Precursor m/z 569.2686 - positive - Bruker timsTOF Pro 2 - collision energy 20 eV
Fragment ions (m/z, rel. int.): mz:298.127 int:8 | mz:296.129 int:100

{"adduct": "[2M+Na]+", "formula": "C13H23NO3S"}
